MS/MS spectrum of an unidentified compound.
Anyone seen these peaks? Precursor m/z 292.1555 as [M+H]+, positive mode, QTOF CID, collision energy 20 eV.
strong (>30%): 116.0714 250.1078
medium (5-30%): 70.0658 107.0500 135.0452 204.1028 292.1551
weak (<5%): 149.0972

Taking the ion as [M+H]+, the neutral mass is 292.1555 - 1.0073 = 291.1482 Da.
17 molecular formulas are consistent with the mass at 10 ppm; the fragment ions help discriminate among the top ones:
C16H21NO4 +4.0 ppm, 100%
C11H22ClN5O2 +6.9 ppm, 83%
C10H22N5O3P +7.5 ppm, 89%
C9H18FN7O3 +9.3 ppm, 89%
Scoring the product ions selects C16H21NO4 (mass error +4.0 ppm, RDBE 7).
Interpretation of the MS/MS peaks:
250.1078 C13H16NO4+, loss of propene (C3H6)
204.1028 C12H14NO2+, loss of C4H8O2
135.0452 C8H7O2+, loss of C8H15NO2
116.0714 C5H10NO2+, loss of C11H12O2
107.0500 C7H7O+, loss of C9H15NO3
70.0658 C4H8N+, loss of C12H14O4; pyrrolinium (proline/pyrrolidine immonium)
ID: CC(C)Oc1ccccc1CC(=O)N1CCCC1C(=O)O  FORMULA: C16H21NO4
